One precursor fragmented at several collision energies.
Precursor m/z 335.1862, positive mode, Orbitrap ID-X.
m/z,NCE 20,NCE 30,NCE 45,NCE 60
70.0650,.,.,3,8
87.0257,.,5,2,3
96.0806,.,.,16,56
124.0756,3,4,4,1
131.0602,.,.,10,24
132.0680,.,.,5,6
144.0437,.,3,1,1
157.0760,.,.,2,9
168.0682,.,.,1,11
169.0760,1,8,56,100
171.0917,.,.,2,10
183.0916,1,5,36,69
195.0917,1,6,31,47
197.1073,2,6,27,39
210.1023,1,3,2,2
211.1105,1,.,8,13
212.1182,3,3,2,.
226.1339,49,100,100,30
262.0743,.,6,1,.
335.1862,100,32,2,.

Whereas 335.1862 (C20H23N4O+) is the most intense fragment under gentle conditions, 169.0760 (C11H9N2+) prevails under harsh ones.
Identify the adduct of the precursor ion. [M+H]+. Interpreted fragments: 226.1339 C14H16N3+; 197.1073 C13H13N2+; 195.0917 C13H11N2+; 183.0916 C12H11N2+; 171.0917 C11H11N2+; 169.0760 C11H9N2+; 168.0682 C11H8N2+; 131.0602 C8H7N2+. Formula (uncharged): C20H22N4O. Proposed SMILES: c1cnc2nc(C3CCN(Cc4cc(C5CC5)on4)CC3)ccc2c1.
